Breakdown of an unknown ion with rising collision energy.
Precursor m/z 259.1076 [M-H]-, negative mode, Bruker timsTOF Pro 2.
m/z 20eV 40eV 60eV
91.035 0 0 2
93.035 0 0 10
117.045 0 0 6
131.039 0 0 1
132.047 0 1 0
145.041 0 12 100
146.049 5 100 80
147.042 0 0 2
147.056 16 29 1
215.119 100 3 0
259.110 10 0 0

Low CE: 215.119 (C13H15N2O-) most intense. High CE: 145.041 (C8H5N2O-) most intense.
- What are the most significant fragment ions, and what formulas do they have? 215.119 C13H15N2O-, 147.056 C8H7N2O-, 146.049 C8H6N2O-, 145.041 C8H5N2O-
- Identify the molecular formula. C14H16N2O3
- Elucidated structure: Cc1ccc2oc(N3CCCC(C(=O)O)C3)nc2c1
